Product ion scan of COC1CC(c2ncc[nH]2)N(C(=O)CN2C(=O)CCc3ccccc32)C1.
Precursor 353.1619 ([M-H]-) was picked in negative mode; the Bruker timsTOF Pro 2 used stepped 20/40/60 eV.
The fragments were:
big peaks: m/z 107.062 [C6H7N2-] / 185.072 [C11H9N2O-] / 321.136 [C18H17N4O2-] / 353.162 [C19H21N4O3-]
mid-size peaks: m/z 105.047 [C6H5N2-] / 117.046 [C7H5N2-] / 134.072 [C7H8N3-] / 144.045 [C9H6NO-] / 146.061 [C9H8NO-] / 160.053 [C8H6N3O-] / 166.100 [C8H12N3O-] / 203.085
CCS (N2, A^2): 185.1
